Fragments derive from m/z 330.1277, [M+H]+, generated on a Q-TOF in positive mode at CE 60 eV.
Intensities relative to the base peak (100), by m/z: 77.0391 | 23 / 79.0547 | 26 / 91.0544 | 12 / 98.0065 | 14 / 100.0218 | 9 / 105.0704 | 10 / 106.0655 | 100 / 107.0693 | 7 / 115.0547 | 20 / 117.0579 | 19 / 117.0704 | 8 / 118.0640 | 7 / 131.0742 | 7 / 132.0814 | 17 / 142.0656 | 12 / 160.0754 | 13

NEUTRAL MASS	329.1198
DIAGNOSTIC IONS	91.0544 = benzyl/tropylium, 77.0391 = phenyl
FORMULA	C17H19N3O2S
RDBE	10
SMILES	Cc1ncc(C(=O)NCc2cccc(NC(=O)C3CCC3)c2)s1
